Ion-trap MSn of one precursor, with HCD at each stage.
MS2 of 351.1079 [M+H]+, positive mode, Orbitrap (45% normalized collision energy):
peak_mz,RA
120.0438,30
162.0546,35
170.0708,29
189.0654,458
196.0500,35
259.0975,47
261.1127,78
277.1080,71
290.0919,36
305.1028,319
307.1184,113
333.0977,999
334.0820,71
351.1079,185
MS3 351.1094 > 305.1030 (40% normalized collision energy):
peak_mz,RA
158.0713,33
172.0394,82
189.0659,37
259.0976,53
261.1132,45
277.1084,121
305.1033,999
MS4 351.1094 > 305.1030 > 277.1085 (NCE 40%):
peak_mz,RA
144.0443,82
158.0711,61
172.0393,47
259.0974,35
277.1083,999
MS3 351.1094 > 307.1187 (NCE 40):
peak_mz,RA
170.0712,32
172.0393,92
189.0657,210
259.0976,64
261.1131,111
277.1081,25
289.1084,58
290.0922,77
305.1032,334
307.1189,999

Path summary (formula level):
C18H15N4O4+ -(CH2O2)-> C17H13N4O2+ -(CO)-> C16H13N4O+
C18H15N4O4+ -(CO2)-> C17H15N4O2+
What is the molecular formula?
C18H14N4O4
Any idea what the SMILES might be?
O=C(O)c1ccc(Nc2nccc(Nc3cccc(C(=O)O)c3)n2)cc1
